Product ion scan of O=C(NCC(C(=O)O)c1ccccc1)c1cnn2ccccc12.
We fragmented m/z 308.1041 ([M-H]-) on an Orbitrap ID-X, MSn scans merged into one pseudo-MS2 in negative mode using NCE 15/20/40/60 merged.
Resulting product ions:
41.9983   100 (CNO-)
89.0397   2 (C7H5-)
117.0459   51 (C7H5N2-)
160.0512   82 (C8H6N3O-)
